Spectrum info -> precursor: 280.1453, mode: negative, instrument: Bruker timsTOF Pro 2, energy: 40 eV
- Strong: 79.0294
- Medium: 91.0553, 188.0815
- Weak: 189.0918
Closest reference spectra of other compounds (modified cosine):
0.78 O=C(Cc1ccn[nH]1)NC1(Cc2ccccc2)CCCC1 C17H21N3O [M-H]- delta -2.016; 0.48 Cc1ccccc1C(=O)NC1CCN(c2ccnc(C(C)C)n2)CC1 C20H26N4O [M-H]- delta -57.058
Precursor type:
[M-H]-
Elemental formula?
C17H19N3O
Assigned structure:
O=C(NC1(Cc2ccccc2)CCCC1)c1ccnnc1
